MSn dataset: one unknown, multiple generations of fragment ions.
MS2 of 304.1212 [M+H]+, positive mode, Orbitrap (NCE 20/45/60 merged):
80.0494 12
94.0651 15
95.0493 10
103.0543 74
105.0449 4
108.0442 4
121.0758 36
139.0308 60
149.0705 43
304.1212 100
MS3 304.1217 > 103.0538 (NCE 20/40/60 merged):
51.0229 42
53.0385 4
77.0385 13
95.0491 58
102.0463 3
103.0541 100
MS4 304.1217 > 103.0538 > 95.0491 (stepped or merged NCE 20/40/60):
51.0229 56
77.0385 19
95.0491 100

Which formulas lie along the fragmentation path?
C16H19ClN3O+ -(C8H12ClN3O)-> C8H7+
FORMULA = C16H18ClN3O
SMILES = Cn1cc(C2CC2C(=O)NCCc2ccc(Cl)cc2)cn1
